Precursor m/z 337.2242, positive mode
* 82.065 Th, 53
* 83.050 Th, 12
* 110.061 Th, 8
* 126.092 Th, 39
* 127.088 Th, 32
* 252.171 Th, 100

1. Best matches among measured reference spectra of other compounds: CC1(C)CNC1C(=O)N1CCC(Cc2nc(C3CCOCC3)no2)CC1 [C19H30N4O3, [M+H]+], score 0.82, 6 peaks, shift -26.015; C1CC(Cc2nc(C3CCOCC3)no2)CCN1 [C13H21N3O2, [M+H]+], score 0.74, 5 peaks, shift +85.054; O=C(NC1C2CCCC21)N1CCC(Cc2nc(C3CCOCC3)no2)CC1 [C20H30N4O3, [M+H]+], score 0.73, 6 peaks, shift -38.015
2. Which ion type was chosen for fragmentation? [M+H]+
3. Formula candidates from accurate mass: C17H28N4O3 (+2.3 ppm), C15H30F2N4S (+3.0 ppm), C15H25FN8 (-5.0 ppm), C12H26F2N8O (-8.4 ppm); 18 CHNOPSFCl formulas within 10 ppm
4. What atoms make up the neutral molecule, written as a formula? C17H28N4O3
5. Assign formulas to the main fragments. 252.171 C13H22N3O2+; 126.092 C7H12NO+; 82.065 C5H8N+
6. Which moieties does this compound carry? amide, primary amine, piperidine
7. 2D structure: C1CC(c2noc(CC3CCN(C(=O)C(N)CC)CC3)n2)CCO1
8. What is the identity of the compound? (2S)-2-amino-1-(4-{[3-(oxan-4-yl)-1,2,4-oxadiazol-5-yl]methyl}piperidin-1-yl)butan-1-one
9. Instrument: Bruker timsTOF Pro 2
10. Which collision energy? 40 eV
11. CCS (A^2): 175.9
